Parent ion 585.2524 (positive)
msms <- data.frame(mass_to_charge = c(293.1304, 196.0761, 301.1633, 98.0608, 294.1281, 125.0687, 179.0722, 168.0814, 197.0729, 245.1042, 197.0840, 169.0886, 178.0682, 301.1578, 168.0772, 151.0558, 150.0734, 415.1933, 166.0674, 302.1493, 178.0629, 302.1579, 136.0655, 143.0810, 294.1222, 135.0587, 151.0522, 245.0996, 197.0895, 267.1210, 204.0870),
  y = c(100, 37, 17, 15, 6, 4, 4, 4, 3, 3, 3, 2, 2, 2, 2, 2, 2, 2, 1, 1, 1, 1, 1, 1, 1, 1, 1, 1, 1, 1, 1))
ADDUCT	[2M+H]+
FORMULA	C15H17FN2O3
FRAGMENTS	196.0761 C13H10NO+; 168.0814 C9H11FNO+; 98.0608 C5H8NO+
SMILES	CN1C(=O)CCC1C(=O)NC1(c2ccccc2F)COC1
INSTRUMENT	Bruker timsTOF Pro 2
COLLISION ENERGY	40 eV
CCS	242.9
